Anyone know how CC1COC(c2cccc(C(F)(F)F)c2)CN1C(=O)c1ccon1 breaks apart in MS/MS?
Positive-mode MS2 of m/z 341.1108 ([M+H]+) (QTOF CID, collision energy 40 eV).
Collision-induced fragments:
ProductMz | RA
96.0079 | 100
159.0414 | 13
166.0477 | 46
191.0501 | 8
194.0405 | 52
216.0650 | 40
226.0857 | 8
263.0600 | 14
Collision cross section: 160.8
